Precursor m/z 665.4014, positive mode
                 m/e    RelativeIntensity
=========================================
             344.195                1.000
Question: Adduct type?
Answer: [2M+Na]+
Question: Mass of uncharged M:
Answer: 321.2052
Question: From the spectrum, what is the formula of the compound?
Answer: C17H27N3O3
Question: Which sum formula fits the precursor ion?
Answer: C34H54N6NaO6+
Question: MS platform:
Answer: Bruker timsTOF Pro 2
Question: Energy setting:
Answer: 20 eV
Question: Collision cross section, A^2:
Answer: 258.4
